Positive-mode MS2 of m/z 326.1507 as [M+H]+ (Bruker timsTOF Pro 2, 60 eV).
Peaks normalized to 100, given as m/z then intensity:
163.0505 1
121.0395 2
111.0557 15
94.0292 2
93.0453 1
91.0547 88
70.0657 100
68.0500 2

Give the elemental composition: C18H19N3O3
Output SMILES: O=C(Nc1ncccc1O)C1CCCN1C(=O)Cc1ccccc1
